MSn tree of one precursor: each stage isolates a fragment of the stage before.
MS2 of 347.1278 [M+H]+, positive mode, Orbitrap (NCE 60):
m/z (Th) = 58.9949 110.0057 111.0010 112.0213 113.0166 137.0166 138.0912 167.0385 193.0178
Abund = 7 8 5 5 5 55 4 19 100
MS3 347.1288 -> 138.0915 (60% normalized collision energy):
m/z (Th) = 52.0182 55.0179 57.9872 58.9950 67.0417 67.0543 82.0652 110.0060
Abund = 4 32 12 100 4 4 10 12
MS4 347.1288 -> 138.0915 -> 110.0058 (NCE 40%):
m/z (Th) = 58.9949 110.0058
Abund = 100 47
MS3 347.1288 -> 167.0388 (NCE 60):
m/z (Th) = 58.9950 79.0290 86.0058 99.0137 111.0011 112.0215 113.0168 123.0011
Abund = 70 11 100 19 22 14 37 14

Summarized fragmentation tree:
C15H19N6O2S+ -(C7H7N5OS)-> C8H12NO+
C15H19N6O2S+ -(C9H12N2O2)-> C6H7N4S+
formula: C15H18N6O2S
smiles: O=C1CCC(NC(=O)Nc2cn[nH]c2-c2nccs2)C2(CCC2)N1
